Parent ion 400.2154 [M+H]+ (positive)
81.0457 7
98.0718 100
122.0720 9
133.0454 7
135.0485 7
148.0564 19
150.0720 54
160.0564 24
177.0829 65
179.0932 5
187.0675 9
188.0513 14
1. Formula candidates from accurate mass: C15H32Cl2FN7 (+0.2 ppm), C21H26FN5O2 (+2.7 ppm), C17H32ClF2N3O3 (-4.8 ppm), C19H36Cl2FNO2 (-6.5 ppm), C13H27F2N7O5 (+9.9 ppm); 61 CHNOPSFCl formulas within 10 ppm
2. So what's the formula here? C21H26FN5O2
3. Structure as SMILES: CC(=O)NC(Cc1c[nH]c2cc(F)ccc12)C(=O)Nc1cc(C)nn1C(C)(C)C
4. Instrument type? Bruker timsTOF Pro 2
5. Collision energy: 60 eV
6. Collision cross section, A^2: 200.3
